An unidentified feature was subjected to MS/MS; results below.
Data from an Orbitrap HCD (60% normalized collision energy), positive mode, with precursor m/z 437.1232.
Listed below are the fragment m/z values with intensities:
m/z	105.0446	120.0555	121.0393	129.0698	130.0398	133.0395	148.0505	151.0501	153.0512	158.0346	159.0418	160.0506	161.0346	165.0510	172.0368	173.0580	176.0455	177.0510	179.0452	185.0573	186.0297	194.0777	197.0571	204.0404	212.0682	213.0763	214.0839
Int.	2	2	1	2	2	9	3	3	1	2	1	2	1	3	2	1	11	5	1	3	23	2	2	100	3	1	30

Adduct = [M+H]+
Formula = C20H16F4N4O3
Smiles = Cc1cc(C(=O)N2CCC(F)(c3cccc(C(F)(F)F)c3)C2)nc2[nH]c(=O)[nH]c(=O)c12
